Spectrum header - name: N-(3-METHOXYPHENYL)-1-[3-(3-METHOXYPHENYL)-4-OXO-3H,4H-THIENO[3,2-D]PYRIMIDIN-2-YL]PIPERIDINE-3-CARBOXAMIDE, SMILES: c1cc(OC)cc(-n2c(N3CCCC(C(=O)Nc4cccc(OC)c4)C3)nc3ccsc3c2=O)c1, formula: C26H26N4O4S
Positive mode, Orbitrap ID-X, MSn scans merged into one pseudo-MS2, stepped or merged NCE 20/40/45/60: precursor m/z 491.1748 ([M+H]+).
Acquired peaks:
134.0059 539
152.0164 407
163.0324 999
203.0275 486 C10H7N2OS+
204.0352 369 C10H8N2OS+
214.0196 358 C11H6N2OS+
257.0378 497 C13H9N2O2S+
275.0484 345
